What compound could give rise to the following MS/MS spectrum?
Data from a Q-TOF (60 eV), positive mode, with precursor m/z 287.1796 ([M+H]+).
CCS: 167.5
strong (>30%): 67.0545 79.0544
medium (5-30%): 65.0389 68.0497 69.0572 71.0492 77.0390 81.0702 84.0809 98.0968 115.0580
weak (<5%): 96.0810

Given [M+H]+, one obtains M = 287.1796 - 1.0073 = 286.1723 Da.
Exam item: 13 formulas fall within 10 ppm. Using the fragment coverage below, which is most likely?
C12H20F2N6 +2.0 ppm, 95%
C14H26N2O2S +2.9 ppm, 100%
C19H23FO -3.4 ppm, 71%
C16H24F2O2 -7.4 ppm, 71%
C15H27O3P +8.9 ppm, 71%
Only C14H26N2O2S explains m/z 115.0580, assigning it to C6H11S+; C12H20F2N6 does not.
Fragment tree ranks C14H26N2O2S first (+2.9 ppm, RDBE 3).
Explaining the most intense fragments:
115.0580 C6H11S+, loss of C8H16N2O2
98.0968 C6H12N+, loss of C8H15NO2S
84.0809 C5H10N+, loss of C9H17NO2S
81.0702 C6H9+, loss of C8H18N2O2S
79.0544 C6H7+, loss of C8H20N2O2S
77.0390 C6H5+, loss of C8H22N2O2S
68.0497 C4H6N+, loss of C10H21NO2S
67.0545 C5H7+, loss of C9H20N2O2S
65.0389 C5H5+, loss of C9H22N2O2S
Possible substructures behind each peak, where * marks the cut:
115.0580 *C1CCCC1SC
98.0968 *CCC1(CN*)CC1
81.0702 *CCC1(C*)CC1
79.0544 *CCC1(C*)CC1
Our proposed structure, COCCC1(CNC(=O)NC2CCCC2SC)CC1, matches the formula C14H26N2O2S.
